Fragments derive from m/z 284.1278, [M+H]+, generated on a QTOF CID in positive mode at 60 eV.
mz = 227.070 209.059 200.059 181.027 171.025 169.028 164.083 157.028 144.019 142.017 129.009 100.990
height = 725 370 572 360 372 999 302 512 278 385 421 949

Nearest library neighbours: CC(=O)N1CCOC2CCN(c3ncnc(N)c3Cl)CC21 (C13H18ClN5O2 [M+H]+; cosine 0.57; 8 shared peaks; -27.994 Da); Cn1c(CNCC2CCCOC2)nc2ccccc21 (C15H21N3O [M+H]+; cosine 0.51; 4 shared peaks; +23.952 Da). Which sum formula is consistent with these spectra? C12H18ClN5O. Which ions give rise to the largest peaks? 227.070 C9H12ClN4O+, 169.028 C6H6ClN4+, 157.028 C5H6ClN4+. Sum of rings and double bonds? 6. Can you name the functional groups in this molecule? tertiary amine, piperidine, morpholine, pyrimidine, aryl chloride. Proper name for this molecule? 5-chloro-6-{4-methyl-octahydro-2H-pyrido[4,3-b][1,4]oxazin-6-yl}pyrimidin-4-amine. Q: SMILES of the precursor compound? CN1CCOC2CCN(c3ncnc(N)c3Cl)CC21.
